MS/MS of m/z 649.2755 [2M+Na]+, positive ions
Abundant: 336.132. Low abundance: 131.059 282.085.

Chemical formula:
C17H19N3O3
IHD?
10
Annotation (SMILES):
C1C=CCC2C(=O)N(C(C)C(=O)NCc3ccccn3)C(=O)C12
Best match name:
2-(1,3-dioxo-2,3,3a,4,7,7a-hexahydro-1H-isoindol-2-yl)-N-[(pyridin-2-yl)methyl]propanamide
MS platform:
Bruker timsTOF Pro 2
CE:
60 eV
Collision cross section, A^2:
243.2
